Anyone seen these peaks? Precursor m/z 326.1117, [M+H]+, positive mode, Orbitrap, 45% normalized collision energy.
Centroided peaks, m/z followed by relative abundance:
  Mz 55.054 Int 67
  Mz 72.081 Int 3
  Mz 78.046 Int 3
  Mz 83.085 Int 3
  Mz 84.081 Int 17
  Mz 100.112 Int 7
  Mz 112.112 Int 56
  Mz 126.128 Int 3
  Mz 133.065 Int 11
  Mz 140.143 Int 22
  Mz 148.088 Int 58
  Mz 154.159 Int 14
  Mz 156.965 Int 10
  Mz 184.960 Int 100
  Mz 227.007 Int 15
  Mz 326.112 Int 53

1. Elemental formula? C16H24BrNO
2. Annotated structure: c1ccc(Br)c(OCCCCN2CCCCC2C)c1
3. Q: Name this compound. 2-bromophenyl 4-(2-methyl-1-piperidinyl)butyl ether
